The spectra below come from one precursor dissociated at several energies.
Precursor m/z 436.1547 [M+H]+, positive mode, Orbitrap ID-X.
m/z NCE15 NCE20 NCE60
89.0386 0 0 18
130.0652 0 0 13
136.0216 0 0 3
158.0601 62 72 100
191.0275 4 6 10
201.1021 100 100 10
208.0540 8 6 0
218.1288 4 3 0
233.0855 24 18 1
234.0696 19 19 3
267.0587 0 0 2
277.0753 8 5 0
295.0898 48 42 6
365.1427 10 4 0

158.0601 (C10H8NO+) becomes the base peak at high energy, while 201.1021 (C12H13N2O+) holds that role at low energy.
- Major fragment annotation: 201.1021 C12H13N2O+, 158.0601 C10H8NO+, 130.0652 C9H8N+
- Composition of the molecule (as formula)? C21H21N7O2S
- SMILES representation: Cn1c(C(=O)NCCNC(=O)c2c(-n3cnnn3)sc3c2CCC3)cc2ccccc21
